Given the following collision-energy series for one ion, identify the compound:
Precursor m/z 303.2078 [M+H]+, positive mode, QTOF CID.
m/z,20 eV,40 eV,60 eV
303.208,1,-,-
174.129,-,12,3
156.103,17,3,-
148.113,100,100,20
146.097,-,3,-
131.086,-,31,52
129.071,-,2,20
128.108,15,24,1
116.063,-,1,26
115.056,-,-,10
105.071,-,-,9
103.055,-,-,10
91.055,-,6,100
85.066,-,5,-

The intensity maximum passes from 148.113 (C10H14N+) at low energy to 91.055 (C7H7+) at high energy.
- Assigned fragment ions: 174.129 C12H16N+; 156.103 C8H14NO2+; 148.113 C10H14N+; 131.086 C10H11+; 129.071 C10H9+; 128.108 C7H14NO+; 116.063 C9H8+; 91.055 C7H7+
- Which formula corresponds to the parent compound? C18H26N2O2
- Tentative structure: CC(NC(=O)C(C)(C)C)C(=O)N1CCC(c2ccccc2)C1
